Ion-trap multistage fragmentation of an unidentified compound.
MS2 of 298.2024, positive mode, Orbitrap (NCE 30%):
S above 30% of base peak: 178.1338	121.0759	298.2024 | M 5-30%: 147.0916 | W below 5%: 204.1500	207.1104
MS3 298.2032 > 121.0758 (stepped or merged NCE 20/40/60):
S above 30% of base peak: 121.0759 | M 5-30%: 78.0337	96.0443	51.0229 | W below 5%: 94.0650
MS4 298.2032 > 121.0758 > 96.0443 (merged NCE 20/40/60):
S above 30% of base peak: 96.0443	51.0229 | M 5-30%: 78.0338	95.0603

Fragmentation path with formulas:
C17H24N5+ -(C10H15N3)-> C7H9N2+
Q: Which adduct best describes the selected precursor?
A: [M+H]+
Q: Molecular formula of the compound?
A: C17H23N5
Q: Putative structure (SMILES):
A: N1(c2nc(CC)cc(CC)n2)CCN(c2ccccn2)CC1
